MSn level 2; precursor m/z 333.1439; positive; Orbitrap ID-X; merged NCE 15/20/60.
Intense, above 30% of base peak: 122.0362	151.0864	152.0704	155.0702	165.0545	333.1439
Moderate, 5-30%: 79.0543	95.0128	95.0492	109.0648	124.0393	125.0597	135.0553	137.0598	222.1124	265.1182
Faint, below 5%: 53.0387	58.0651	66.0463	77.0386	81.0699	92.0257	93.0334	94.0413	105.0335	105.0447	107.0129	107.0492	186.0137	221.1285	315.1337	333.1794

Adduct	[M+H]+
Formula	C17H20N2O5
Precursor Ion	C17H21N2O5+
Fragments	222.1124 C12H16NO3+; 165.0545 C9H9O3+; 152.0704 C8H10NO2+; 151.0864 C8H11N2O+; 137.0598 C8H9O2+; 125.0597 C7H9O2+; 122.0362 C7H6O2+; 95.0128 C5H3O2+
Groups	amide; methoxy; benzene ring; furan
Smiles	COc1cc(OC)cc(C(=O)NCCCNC(=O)c2ccco2)c1
Name	N-{3-[(3,5-dimethoxybenzoyl)amino]propyl}-2-furamide
